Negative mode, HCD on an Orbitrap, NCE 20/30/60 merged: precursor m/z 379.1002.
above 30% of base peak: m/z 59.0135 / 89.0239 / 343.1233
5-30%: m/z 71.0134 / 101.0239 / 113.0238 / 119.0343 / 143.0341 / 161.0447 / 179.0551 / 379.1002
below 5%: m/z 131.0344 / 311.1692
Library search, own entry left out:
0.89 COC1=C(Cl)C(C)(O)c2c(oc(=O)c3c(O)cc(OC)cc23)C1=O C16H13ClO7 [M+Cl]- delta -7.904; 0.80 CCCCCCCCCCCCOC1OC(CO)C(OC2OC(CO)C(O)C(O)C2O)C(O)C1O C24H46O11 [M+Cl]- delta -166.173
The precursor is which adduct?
[M+Cl]-
Q: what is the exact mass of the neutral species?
344.1319
Candidate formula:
C12H24O11
Which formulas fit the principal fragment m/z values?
343.1233 C12H23O11-, 89.0239 C3H5O3-, 59.0135 C2H3O2-
What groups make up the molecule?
alcohol; glycoside
Elucidated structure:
OCC(O)C(O)C(OC1OC(CO)C(O)C(O)C1O)C(O)CO
Organisms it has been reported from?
Helianthus annuus
